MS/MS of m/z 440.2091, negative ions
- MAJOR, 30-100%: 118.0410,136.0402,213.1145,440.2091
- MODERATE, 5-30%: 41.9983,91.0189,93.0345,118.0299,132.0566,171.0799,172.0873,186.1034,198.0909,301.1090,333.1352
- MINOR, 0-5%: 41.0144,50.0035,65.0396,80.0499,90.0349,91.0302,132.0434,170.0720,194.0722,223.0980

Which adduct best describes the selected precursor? [M-H]-. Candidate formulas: C26H27N5O2 (-0.2 ppm), C23H36FNO2S2 (-1.8 ppm), C23H33F2NO3S (+3.3 ppm); 52 CHNOPSFCl formulas within 5 ppm. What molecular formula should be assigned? C26H27N5O2. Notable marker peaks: 41.9983 = cyanate. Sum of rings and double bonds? 16. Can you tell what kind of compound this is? Organoheterocyclic compounds / Piperidines. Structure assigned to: [(2S)-3-benzyliminospiro[1,4-dihydropyrido[2,3-b]pyrazine-2,3'-piperidine]-1'-yl]-(2-methoxyphenyl)methanone. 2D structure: COc1ccccc1C(=O)N1CCCC2(C1)Nc1cccnc1N=C2NCc1ccccc1. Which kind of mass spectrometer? Orbitrap ID-X, MSn scans merged into one pseudo-MS2. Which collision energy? stepped or merged NCE 20/40/45/60.
